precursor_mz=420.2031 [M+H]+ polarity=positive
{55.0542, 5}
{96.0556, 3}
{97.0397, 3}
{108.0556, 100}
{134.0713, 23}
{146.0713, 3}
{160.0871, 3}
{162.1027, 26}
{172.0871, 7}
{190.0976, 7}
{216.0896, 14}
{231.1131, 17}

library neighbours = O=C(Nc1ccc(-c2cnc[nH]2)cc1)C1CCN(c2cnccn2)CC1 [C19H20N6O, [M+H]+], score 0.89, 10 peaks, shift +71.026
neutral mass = 419.1957
candidate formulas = C23H25N5O3 (+0.2 ppm), C15H35ClFN5OS2 (+0.6 ppm), C16H30F4N3O3P (-0.6 ppm), C11H28F2N9O4P (-2.8 ppm), C18H33F4NOS2 (+4.4 ppm); 55 CHNOPSFCl formulas within 5 ppm
formula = C23H25N5O3
smiles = COc1cc(OC)cc(-c2cccc(NC(=O)C3CCN(c4cnccn4)CC3)n2)c1
instrument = Orbitrap ID-X
collision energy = 60% (normalized)
